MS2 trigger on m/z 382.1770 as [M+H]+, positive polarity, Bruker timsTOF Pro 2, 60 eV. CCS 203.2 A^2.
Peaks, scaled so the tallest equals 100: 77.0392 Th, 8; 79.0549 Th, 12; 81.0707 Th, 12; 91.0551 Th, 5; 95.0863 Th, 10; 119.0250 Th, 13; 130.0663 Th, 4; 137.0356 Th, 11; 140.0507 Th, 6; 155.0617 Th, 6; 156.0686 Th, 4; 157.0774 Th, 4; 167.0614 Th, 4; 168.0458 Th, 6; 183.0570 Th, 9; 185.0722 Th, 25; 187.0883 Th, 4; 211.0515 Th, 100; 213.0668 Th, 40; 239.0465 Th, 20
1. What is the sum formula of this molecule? C21H23N3O4
2. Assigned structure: NC(=O)c1cccc(Oc2ccc(NC(=O)C3(C4CC4)CCOCC3)cn2)c1
